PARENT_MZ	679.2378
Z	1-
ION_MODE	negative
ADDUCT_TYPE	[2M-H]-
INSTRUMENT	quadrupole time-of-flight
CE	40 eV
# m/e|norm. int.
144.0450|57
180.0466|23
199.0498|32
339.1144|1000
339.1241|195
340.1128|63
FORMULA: C19H17FN2O3
SMILES: COc1cc(CCNC(=O)c2c[nH]c(=O)c3ccccc23)ccc1F
